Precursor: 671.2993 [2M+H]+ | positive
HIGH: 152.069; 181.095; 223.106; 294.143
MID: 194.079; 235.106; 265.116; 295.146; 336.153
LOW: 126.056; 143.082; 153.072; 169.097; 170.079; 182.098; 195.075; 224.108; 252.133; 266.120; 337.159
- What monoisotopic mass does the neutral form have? 335.1457
- What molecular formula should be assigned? C14H20F3N3O3
- Report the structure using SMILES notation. CC(=O)N1CC(C(=O)NC2CCC(C(F)(F)F)N(C(C)=O)C2)C1
- Identify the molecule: 1-acetyl-N-[1-acetyl-6-(trifluoromethyl)piperidin-3-yl]azetidine-3-carboxamide
- Instrument: Bruker timsTOF Pro 2
- Collision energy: 60 eV
- CCS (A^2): 235.3
